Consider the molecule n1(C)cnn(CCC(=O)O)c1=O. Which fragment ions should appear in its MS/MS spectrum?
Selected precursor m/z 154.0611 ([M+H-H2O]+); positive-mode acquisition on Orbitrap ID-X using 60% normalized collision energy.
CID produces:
42.0337 62
43.0289 150
55.0176 438 C3H3O+
57.0444 45
58.0284 50
58.0523 21
100.0502 999 C3H6N3O+
